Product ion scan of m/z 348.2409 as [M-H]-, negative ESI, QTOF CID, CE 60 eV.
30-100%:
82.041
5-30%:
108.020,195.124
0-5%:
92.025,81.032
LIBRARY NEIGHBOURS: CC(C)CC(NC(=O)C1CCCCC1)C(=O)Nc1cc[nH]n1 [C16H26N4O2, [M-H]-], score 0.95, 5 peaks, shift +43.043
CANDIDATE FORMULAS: C18H31N5O2 (+1.1 ppm), C16H36N3O3P (-3.6 ppm), C13H32ClN9 (+3.6 ppm), C17H35NO6 (+5.0 ppm), C18H36FNO2S (+8.9 ppm); 11 CHNOPSFCl formulas within 10 ppm
FORMULA: C18H31N5O2
FRAGMENTS: 195.124 C9H15N4O-; 108.020 C4H2N3O-; 82.041 C3H4N3-
RDBE: 6
GROUPS: amide, tertiary amine, pyrrolidine, pyrazole
SMILES: CC(C)CC(NC(=O)C1CCN(CC(C)C)C1)C(=O)Nc1cc[nH]n1
NAME: 4-methyl-2-{[1-(2-methylpropyl)pyrrolidin-3-yl]formamido}-N-(1H-pyrazol-3-yl)pentanamide
